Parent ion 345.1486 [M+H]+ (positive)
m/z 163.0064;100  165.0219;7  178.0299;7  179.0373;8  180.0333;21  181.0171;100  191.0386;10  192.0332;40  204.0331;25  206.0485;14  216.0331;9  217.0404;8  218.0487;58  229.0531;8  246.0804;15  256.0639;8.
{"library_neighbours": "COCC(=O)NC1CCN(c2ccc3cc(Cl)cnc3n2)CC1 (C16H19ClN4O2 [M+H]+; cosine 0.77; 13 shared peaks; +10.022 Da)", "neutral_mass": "344.1404", "candidate_formulas": "C18H21ClN4O (+2.7 ppm), C14H29ClO5S (-3.2 ppm), C12H23ClF2N4O3 (-3.9 ppm), C11H20N8O3S (+9.9 ppm); 71 CHNOPSFCl formulas within 10 ppm", "formula": "C18H21ClN4O", "smiles": "O=C(NCC1CC1)C1CCCN(c2ccc3cc(Cl)cnc3n2)C1", "name": "1-(6-chloro-1,8-naphthyridin-2-yl)-N-(cyclopropylmethyl)piperidine-3-carboxamide", "instrument": "Bruker timsTOF Pro 2", "collision_energy": "60 eV", "ccs": "183.7"}
